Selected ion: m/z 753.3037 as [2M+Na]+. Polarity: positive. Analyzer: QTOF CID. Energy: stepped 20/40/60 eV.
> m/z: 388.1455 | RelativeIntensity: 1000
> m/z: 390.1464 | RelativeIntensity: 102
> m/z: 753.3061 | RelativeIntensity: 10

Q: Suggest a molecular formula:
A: C21H23N3OS
